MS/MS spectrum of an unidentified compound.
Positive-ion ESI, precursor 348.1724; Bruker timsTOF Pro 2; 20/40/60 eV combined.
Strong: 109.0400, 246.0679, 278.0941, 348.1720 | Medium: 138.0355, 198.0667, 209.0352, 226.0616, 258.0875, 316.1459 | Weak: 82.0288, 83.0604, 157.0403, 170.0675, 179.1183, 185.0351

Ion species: [M+H]+. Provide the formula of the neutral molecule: C18H22FN3O3. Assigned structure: CCC(CC)n1ncc(C(=O)Nc2cccc(C(=O)OC)c2F)c1C.
